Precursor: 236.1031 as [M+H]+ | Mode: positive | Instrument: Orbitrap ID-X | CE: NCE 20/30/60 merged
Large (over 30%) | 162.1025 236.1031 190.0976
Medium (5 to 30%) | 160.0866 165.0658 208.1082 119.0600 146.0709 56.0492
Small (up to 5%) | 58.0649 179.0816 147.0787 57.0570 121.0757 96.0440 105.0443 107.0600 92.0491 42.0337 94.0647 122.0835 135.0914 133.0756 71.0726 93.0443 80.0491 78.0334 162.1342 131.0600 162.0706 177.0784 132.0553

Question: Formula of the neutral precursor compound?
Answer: C11H13N3O3
Question: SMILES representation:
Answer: CN1CCN(c2cccc(C(=O)O)n2)CC1=O
